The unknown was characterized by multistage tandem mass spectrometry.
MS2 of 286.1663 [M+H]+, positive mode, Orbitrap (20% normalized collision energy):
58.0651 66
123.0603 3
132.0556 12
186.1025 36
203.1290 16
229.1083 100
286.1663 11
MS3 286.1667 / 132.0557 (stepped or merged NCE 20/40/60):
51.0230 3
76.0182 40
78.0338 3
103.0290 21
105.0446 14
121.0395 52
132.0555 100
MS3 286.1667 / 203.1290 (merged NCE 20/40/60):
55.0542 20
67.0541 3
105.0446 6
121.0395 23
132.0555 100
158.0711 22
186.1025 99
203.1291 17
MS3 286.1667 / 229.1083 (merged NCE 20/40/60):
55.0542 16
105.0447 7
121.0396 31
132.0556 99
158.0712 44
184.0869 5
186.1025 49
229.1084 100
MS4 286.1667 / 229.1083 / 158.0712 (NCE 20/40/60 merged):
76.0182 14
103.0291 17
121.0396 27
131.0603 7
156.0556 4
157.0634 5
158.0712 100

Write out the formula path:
C15H20N5O+, minus C8H14N2O gives C7H6N3+
C15H20N5O+, minus C4H5NO gives C11H15N4+
C15H20N5O+, minus C3H7N gives C12H13N4O+, minus C3H5NO gives C9H8N3+
{"formula": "C15H19N5O", "smiles": "N#Cc1ccc(N2CCC(NC(=O)NC3CC3)CC2)nc1"}
